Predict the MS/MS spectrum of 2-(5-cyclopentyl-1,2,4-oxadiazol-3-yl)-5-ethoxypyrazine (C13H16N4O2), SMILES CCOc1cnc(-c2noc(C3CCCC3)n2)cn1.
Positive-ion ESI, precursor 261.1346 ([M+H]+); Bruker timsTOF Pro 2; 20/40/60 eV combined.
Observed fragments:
>30%	69.070	165.077	261.135
5-30%	97.065	137.046
<5%	67.055	109.051	233.104
